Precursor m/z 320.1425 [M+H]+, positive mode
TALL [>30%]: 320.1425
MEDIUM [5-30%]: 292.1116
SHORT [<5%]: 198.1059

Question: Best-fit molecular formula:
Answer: C16H21N3O2S
Question: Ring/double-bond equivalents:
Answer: 8
Question: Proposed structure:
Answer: CCOC(=O)c1sc2ncnc(N3CCCC(C)C3)c2c1C
Question: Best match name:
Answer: ethyl 5-methyl-4-(3-methyl-1-piperidinyl)thieno[2,3-d]pyrimidine-6-carboxylate
Question: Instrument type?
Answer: Orbitrap ID-X
Question: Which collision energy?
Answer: NCE 20
